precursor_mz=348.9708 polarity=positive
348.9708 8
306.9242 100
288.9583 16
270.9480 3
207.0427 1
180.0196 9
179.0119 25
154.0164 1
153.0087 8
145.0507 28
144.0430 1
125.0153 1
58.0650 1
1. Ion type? [M+H]+
2. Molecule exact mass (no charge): 347.9639
3. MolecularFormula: C10H10ClIN4
4. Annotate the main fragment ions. 306.9242 C7H5ClIN4+; 180.0196 C7H5ClN4+; 179.0119 C7H4ClN4+; 145.0507 C7H5N4+
5. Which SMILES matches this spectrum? CC(C)n1cc(-c2ccnc(Cl)n2)c(I)n1
6. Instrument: Orbitrap ID-X
7. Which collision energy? NCE 45%
